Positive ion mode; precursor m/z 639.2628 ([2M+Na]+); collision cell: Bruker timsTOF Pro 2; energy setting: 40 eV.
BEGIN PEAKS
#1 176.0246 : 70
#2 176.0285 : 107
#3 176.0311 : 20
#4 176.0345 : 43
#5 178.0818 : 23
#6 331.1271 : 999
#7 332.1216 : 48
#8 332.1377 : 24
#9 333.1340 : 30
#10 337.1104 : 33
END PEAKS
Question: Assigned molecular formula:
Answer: C15H20N2O5
Question: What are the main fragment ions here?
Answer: 331.1271 C15H20N2NaO5+; 176.0345 C9H6NO3+
Question: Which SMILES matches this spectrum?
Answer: COc1ccnc(C(=O)N(CCC(=O)O)C2CCOCC2)c1
